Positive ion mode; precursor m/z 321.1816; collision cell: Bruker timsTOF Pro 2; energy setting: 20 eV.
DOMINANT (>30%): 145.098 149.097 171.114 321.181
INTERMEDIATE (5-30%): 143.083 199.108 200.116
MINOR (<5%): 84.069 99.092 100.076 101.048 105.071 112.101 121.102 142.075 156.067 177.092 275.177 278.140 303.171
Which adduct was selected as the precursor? [M+H]+. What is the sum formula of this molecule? C17H24N2O4. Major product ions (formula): 199.108 C9H15N2O3+; 171.114 C8H15N2O2+; 149.097 C10H13O+; 145.098 C6H13N2O2+; 143.083 C6H11N2O2+. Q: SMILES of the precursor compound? Cc1ccc(C)c(OC(C)C(=O)N2CCN(CC(=O)O)CC2)c1.
